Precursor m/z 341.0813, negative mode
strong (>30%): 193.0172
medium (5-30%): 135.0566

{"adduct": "[M-H]-", "neutral_mass": "342.0884", "candidate_formulas": "C17H15ClN4O2 (+0.7 ppm), C15H20ClN2O3P (-4.2 ppm), C15H11F5N4 (-5.3 ppm); 105 CHNOPSFCl formulas within 10 ppm", "formula": "C17H15ClN4O2", "name": "N-{2-[3-(3-chlorophenyl)-1,2,4-oxadiazol-5-yl]ethyl}-6-methylpyridine-3-carboxamide", "smiles": "Cc1ccc(C(=O)NCCc2nc(-c3cccc(Cl)c3)no2)cn1", "instrument": "Bruker timsTOF Pro 2", "collision_energy": "20 eV", "ccs": "190.2"}
